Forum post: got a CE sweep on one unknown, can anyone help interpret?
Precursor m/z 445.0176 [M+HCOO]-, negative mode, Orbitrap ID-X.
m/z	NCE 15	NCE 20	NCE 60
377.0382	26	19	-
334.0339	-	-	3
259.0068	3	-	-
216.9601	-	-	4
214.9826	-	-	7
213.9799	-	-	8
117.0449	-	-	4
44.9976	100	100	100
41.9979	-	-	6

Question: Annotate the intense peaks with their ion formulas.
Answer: 44.9976 CHO2-
Question: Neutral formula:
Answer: C16H18BrClN2O3
Question: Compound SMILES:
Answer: CCOC(=O)c1nc(Br)n(C(C)C)c1C(O)c1ccc(Cl)cc1
